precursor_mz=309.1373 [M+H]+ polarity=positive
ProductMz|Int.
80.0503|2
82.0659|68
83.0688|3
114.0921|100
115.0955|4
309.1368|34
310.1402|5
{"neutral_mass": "308.1292", "formula": "C16H21ClN2O2", "rdbe": "7", "name": "(2S,4S)-N-[1-(3-chlorophenyl)cyclopropyl]-4-methoxy-1-methylpyrrolidine-2-carboxamide", "smiles": "COC1CC(C(=O)NC2(c3cccc(Cl)c3)CC2)N(C)C1", "instrument": "Bruker timsTOF Pro 2", "collision_energy": "stepped 20/40/60 eV", "ccs": "171.9"}
